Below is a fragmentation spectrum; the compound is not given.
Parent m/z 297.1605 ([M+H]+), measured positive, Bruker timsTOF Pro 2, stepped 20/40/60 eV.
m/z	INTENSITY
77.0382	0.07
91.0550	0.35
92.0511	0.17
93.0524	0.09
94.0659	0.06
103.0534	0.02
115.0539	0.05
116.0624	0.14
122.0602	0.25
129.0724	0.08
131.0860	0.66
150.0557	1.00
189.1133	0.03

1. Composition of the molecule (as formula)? C18H20N2O2
2. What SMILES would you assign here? Cc1cccn(CC(=O)NC2CCCc3ccccc32)c1=O
